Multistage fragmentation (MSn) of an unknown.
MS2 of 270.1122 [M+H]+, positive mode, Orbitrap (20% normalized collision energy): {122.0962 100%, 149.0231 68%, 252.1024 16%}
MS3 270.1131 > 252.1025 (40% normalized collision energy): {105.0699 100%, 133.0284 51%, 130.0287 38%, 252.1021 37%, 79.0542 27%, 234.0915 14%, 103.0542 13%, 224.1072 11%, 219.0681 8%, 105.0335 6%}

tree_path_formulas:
C16H16NO3+ -(H2O)-> C16H14NO2+
- Based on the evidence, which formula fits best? C16H15NO3
- Putative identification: Ftaxilide
- Can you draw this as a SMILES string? c1cccc(C(=O)O)c1C(=O)Nc1c(C)cccc1C
